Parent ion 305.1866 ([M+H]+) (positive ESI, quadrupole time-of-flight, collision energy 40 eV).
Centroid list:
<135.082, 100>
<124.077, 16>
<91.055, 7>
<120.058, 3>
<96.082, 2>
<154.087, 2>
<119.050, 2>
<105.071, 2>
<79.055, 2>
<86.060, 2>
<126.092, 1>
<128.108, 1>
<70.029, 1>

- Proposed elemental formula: C17H24N2O3
- Anyone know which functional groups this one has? methoxy; urea; benzene ring; morpholine
- What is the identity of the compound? 3-cyclopropyl-N-[(4-methoxy-3-methylphenyl)methyl]morpholine-4-carboxamide
- Any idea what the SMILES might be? COc1ccc(CNC(=O)N2CCOCC2C2CC2)cc1C
